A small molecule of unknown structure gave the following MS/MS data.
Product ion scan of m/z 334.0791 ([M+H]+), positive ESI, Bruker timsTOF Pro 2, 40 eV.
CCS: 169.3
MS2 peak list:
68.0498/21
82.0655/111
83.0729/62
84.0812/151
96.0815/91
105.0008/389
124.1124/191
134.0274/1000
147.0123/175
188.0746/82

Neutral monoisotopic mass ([M+H]+): 334.0791 - 1.0073 = 333.0718 Da
79 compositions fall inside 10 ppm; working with C13H17ClFN3O2S (+1.3 ppm; RDBE 6).
Key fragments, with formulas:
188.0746 C8H14NO2S+, loss of C5H4ClFN2
147.0123 C5H5ClFN2+, loss of C8H13NO2S
134.0274 C4H8NO2S+, loss of C9H10ClFN2
105.0008 C3H5O2S+, loss of C10H13ClFN3
84.0812 C5H10N+, loss of C8H8ClFN2O2S; tetrahydropyridinium (piperidine type)
83.0729 C5H9N+, loss of C8H9ClFN2O2S
82.0655 C5H8N+, loss of C8H10ClFN2O2S
Solution: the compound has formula C13H17ClFN3O2S and SMILES O=S(=O)(C1CC1)N1CCC(Nc2ncc(Cl)cc2F)CC1.
